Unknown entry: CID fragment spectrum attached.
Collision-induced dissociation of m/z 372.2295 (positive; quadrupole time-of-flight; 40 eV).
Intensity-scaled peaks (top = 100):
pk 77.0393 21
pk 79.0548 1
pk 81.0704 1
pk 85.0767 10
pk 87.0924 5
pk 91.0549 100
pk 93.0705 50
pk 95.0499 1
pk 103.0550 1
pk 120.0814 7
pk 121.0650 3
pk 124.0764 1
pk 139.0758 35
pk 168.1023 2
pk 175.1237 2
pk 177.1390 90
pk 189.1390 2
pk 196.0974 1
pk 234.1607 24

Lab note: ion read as [M+H]+, so M = 372.2295 - 1.0073 = 371.2222 Da.
Candidate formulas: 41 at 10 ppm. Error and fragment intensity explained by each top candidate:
C18H30FN3O4 +0.5 ppm, 100%
C14H29N9OS +1.7 ppm, 100%
C21H29N3O3 +3.6 ppm, 100%
C18H33N3O3S -5.5 ppm, 100%
Rather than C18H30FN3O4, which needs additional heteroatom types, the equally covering C21H29N3O3 is selected (+3.6 ppm, RDBE 9).
Observed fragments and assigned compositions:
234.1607 C13H20N3O+, loss of C8H10O2
177.1390 C11H17N2+, loss of C10H13NO3
139.0758 C8H11O2+, loss of C13H19N3O
93.0705 C7H9+, loss of C14H21N3O3
91.0549 C7H7+, loss of C14H23N3O3; benzyl/tropylium
Which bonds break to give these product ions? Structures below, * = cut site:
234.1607 *NCC(=O)N1CCN(Cc2ccccc2)CC1
177.1390 *N1CCN(Cc2ccccc2)CC1
139.0758 *C(=O)C1CC12CCOCC2
93.0705 *Cc1ccccc1
Annotation: c1ccccc1CN1CCN(C(=O)CNC(=O)C2CC23CCOCC3)CC1, C21H29N3O3
